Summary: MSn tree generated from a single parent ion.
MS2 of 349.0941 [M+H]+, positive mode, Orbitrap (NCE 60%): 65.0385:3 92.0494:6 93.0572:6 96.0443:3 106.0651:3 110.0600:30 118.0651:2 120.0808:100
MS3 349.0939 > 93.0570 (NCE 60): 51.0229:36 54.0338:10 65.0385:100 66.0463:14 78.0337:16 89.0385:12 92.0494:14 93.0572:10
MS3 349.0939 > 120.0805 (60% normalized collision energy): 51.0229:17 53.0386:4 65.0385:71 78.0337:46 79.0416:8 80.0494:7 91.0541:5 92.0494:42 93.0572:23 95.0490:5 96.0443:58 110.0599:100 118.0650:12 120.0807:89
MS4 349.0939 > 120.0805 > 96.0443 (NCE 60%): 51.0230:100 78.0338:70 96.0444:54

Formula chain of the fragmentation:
C13H16F3N4O2S+ -(C5H6F3N3O2S)-> C8H10N+
FORMULA	C13H15F3N4O2S
SMILES	Cn1nc(C(F)(F)F)cc1S(=O)(=O)NCCCc1ccccn1
